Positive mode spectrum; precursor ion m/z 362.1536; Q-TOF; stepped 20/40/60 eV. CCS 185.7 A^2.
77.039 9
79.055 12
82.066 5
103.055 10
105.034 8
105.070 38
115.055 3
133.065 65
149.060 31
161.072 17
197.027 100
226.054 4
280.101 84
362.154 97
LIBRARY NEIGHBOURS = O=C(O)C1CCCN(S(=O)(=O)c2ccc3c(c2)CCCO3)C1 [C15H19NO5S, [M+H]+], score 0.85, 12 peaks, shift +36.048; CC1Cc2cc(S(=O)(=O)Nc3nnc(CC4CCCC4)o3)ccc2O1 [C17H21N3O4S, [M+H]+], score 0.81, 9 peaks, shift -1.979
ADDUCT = [M+H]+
NEUTRAL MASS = 361.1460
CANDIDATE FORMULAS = C18H23N3O3S (+0.9 ppm), C14H27F3NO2PS (+3.1 ppm), C15H30ClF2NS2 (-3.6 ppm), C13H21ClFN7O2 (+9.4 ppm); 77 CHNOPSFCl formulas within 10 ppm
FORMULA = C18H23N3O3S
FRAGMENTS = 280.101 C14H18NO3S+, 197.027 C9H9O3S+, 133.065 C9H9O+, 105.070 C8H9+, 79.055 C6H7+
DIAGNOSTIC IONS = 77.039 = phenyl
SMILES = Cc1cnn(C2CCCN(S(=O)(=O)c3ccc4c(c3)CCCO4)C2)c1
